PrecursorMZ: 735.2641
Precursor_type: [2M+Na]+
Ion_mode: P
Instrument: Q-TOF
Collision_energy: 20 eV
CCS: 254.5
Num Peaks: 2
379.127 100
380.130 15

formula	C19H20N2O5
fragments	379.127 C19H20N2NaO5+
